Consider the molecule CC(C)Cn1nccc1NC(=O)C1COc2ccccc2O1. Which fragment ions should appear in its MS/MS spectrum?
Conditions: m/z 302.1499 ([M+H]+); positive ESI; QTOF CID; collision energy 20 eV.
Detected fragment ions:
(84.0560 14%) [C3H6N3+]
(94.0403 2%) [C4H4N3+]
(135.0447 8%) [C8H7O2+]
(138.0665 5%) [C6H8N3O+]
(228.0769 3%) [C12H10N3O2+]
(246.0880 84%) [C12H12N3O3+]
(302.1506 100%) [C16H20N3O3+]
CCS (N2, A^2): 165.8
